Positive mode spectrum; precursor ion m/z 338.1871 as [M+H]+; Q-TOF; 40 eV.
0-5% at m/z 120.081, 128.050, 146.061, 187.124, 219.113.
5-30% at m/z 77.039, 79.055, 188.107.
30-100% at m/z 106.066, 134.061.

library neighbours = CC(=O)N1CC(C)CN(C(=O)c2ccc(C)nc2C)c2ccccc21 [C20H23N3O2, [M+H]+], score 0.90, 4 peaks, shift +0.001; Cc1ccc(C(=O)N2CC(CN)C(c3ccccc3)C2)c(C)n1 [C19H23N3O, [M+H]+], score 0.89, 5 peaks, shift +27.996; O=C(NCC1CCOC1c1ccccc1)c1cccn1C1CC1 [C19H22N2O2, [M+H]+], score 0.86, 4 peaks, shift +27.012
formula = C20H23N3O2
diagnostic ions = 77.039 = phenyl
groups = amide; benzene ring; pyridine
smiles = Cc1ccc(C(=O)NCCCC(=O)N2CCc3ccccc32)c(C)n1
name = N-[4-(2,3-dihydro-1H-indol-1-yl)-4-oxobutyl]-2,6-dimethylpyridine-3-carboxamide
